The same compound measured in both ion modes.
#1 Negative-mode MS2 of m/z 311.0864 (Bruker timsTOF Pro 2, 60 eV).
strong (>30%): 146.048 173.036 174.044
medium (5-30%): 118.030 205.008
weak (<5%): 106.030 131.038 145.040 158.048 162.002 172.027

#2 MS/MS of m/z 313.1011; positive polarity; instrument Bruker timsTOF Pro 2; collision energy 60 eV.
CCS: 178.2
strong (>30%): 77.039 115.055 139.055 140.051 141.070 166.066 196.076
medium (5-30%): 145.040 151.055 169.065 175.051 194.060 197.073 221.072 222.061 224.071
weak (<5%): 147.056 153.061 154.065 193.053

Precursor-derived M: 312.0937 from 311.0864 as [M-H]-, 312.0938 from 313.1011 as [M+H]+.
Empirical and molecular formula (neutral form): C17H16N2O2S
Fragmentation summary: from the [M-H]- precursor, 205.008 C9H5N2O2S-; 174.044 C9H6N2O2-; 173.036 C9H5N2O2-; 172.027 C9H4N2O2-; 146.048 C8H6N2O-
Write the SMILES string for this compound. CCSCc1nc2ccc(Oc3ccccc3)cc2c(=O)[nH]1
